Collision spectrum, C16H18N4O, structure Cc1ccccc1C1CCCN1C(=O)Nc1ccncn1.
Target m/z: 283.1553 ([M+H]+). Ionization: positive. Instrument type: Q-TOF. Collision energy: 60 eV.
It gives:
91.055:100 105.071:90 129.071:49 130.078:48 115.055:48 96.057:42 128.063:30 117.071:20 119.050:17 103.055:11 145.102:10 79.055:9
Ion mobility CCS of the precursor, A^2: 169.0
